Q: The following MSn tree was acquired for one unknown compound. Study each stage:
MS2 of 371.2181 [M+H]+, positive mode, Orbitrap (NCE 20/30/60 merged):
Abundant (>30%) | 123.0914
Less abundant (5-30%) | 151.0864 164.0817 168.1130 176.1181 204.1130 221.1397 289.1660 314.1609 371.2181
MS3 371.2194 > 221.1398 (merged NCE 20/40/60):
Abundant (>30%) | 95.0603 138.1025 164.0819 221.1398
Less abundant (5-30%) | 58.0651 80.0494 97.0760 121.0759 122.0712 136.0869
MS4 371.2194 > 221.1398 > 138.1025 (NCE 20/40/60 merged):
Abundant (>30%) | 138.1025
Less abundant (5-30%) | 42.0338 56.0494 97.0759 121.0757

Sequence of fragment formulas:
C19H27N6O2+ -(C8H10N2O)-> C11H17N4O+ -(C4H5NO)-> C7H12N3+
formula: C19H26N6O2
smiles: Cc1nn(C)c(C)c1CC(=O)NC1CC(=O)N(C2CC2)C1c1ccnn1C
